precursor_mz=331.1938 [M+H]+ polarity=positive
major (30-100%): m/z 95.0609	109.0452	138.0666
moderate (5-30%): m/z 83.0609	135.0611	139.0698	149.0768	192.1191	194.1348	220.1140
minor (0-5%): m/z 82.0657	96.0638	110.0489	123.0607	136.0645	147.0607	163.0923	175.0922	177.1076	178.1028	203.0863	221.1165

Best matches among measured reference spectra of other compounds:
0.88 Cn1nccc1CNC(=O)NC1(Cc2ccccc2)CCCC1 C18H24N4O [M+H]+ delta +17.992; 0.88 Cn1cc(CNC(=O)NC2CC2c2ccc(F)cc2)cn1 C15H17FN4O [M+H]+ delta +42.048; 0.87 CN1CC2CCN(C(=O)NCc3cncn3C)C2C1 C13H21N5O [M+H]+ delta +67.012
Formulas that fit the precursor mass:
C16H28FN2O2P (-2.2 ppm), C18H23FN4O (+2.8 ppm), C18H31FS2 (+4.2 ppm), C13H26N6O2S (+8.3 ppm); 28 CHNOPSFCl formulas within 10 ppm
Proposed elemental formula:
C18H23FN4O
What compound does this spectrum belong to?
4-[(3-fluorophenyl)methyl]-N-[(1-methyl-1H-pyrazol-4-yl)methyl]piperidine-1-carboxamide
Output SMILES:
Cn1cc(CNC(=O)N2CCC(Cc3cccc(F)c3)CC2)cn1
Which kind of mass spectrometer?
Bruker timsTOF Pro 2
CE:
40 eV
Collision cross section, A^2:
172.8
